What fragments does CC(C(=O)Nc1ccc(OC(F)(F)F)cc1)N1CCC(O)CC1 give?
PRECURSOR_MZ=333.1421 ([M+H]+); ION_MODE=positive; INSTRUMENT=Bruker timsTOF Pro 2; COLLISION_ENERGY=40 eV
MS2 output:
128.107; 100.0% / 110.097; 7.8% / 84.081; 2.4%
CCS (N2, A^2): 180.2
